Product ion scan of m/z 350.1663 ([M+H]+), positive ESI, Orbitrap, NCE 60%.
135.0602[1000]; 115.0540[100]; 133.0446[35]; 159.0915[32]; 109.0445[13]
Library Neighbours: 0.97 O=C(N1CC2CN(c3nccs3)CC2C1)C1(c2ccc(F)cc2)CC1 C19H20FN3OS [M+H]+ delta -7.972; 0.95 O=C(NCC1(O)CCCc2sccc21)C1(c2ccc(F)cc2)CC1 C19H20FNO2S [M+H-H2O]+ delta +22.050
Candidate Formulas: C21H20FN3O (0.0 ppm), C15H28ClN3O2S (-0.1 ppm), C14H28N3O3PS (+0.4 ppm), C18H21F2N3O2 (-3.3 ppm); 27 CHNOPSFCl formulas within 5 ppm
Formula: C21H20FN3O
Smiles: Cc1nc2ccccc2n1C1CN(C(=O)C2(c3ccc(F)cc3)CC2)C1
